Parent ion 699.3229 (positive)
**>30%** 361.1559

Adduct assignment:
[2M+Na]+
Suggest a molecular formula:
C17H26N2O3S
Instrument:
Bruker timsTOF Pro 2
CE:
20 eV
CCS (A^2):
249.3
